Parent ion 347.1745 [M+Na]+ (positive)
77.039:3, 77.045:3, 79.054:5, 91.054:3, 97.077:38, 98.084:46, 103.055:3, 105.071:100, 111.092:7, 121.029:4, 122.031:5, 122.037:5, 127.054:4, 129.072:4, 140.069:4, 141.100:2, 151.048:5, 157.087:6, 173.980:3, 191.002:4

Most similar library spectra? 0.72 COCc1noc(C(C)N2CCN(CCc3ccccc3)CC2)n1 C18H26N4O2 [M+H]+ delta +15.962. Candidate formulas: C14H30Cl2N4 (+1.6 ppm), C14H26F2N2O4 (-2.4 ppm), C12H29ClN6S (-3.1 ppm), C11H26FN6O2P (+4.3 ppm), C20H24N2O2 (+4.6 ppm); 26 CHNOPSFCl formulas within 10 ppm. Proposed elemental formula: C20H24N2O2. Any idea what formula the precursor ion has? C20H24N2NaO2+. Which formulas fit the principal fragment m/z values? 129.072 C10H9+; 127.054 C10H7+; 121.029 C7H5O2+; 105.071 C8H9+; 79.054 C6H7+. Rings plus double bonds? 10. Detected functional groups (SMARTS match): amide; benzene ring; pyridine. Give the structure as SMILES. Cc1cccc(C2(NC(=O)Cn3cccc(C)c3=O)CCCC2)c1. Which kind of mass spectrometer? Bruker timsTOF Pro 2. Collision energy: 60 eV. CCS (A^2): 257.7.
